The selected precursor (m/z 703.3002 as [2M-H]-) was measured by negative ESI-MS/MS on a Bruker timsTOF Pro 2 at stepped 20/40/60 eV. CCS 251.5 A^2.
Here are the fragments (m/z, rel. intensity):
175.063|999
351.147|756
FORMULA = C19H20N4O3
FRAGMENTS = 351.147 C19H19N4O3-; 175.063 C8H7N4O-
NAME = 2-{[(1-methyl-1H-1,2,3-benzotriazol-5-yl)formamido]methyl}-2-phenylbutanoic acid
SMILES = CCC(CNC(=O)c1ccc2c(c1)nnn2C)(C(=O)O)c1ccccc1
